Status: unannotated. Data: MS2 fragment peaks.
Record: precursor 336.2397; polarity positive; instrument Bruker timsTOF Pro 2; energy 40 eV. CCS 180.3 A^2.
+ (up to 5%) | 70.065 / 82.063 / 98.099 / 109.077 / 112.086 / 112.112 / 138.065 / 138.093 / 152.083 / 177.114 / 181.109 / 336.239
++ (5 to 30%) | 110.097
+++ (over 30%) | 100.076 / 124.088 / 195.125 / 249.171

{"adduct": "[M+H]+", "formula": "C17H29N5O2", "smiles": "Cc1n[nH]c(C)c1NC(=O)CN1CCCC(CN2CCOCC2)C1"}
